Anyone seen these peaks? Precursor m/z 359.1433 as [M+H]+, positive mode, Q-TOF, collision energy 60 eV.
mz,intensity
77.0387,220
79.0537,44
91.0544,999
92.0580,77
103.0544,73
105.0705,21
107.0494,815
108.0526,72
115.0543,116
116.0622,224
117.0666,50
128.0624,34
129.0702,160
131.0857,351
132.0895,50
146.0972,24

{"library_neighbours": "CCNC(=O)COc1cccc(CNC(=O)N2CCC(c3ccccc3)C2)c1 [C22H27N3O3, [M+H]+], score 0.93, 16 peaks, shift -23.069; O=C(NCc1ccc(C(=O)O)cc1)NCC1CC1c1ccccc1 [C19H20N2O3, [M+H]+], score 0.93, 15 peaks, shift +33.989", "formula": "C19H22N2O3S", "smiles": "CS(=O)(=O)c1ccc(CNC(=O)N2CCC(c3ccccc3)C2)cc1"}
